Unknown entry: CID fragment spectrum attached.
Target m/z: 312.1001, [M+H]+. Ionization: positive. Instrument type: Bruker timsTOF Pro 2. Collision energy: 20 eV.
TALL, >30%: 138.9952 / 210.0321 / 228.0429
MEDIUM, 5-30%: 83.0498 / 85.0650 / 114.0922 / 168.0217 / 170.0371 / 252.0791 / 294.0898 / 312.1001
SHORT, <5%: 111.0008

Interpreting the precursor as [M+H]+ gives M = 312.1001 - 1.0073, i.e. 311.0928 Da.
We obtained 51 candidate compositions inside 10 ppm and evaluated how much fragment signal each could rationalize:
C15H18ClNO4 +1.2 ppm, 100%
C14H18NO5P +1.8 ppm, 100%
C12H20F2NO2PS +2.5 ppm, 100%
C13H14FN3O5 +3.5 ppm, 100%
Product-ion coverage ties C15H18ClNO4 with C14H18NO5P; formula assigned as C15H18ClNO4 (+1.2 ppm, RDBE 7).
Product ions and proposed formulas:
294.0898 C15H17ClNO3+, loss of water (H2O)
252.0791 C13H15ClNO2+, loss of acetic acid (C2H4O2)
228.0429 C10H11ClNO3+, loss of C5H8O
210.0321 C10H9ClNO2+, loss of C5H10O2
168.0217 C8H7ClNO+, loss of C7H12O3
138.9952 C7H4ClO+, loss of C8H15NO3
114.0922 C6H12NO+, loss of C9H7ClO3
Bond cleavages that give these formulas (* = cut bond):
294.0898 *C(=O)CCN(C(=O)c1cccc(Cl)c1)C1CCOCC1
252.0791 *CN(C(=O)c1cccc(Cl)c1)C1CCOCC1
228.0429 *N(CCC(=O)O)C(=O)c1cccc(Cl)c1
210.0321 *C(=O)CCN(*)C(=O)c1cccc(Cl)c1
What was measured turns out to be O=C(O)CCN(C(=O)c1cccc(Cl)c1)C1CCOCC1, i.e. C15H18ClNO4.
Remember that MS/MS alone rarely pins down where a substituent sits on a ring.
